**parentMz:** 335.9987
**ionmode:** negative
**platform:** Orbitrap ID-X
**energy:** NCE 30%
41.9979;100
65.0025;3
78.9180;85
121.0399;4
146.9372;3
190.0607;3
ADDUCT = [M-H]-
FORMULA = C13H12BrN3O3
PRECURSOR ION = C13H11BrN3O3-
FRAGMENTS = 41.9979 CNO-
RDBE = 9
SMILES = N(CCNC(=O)c1ccc(Br)o1)C(=O)c1cccnc1
NAME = N-(2-{[(5-bromofuran-2-yl)carbonyl]amino}ethyl)pyridine-3-carboxamide
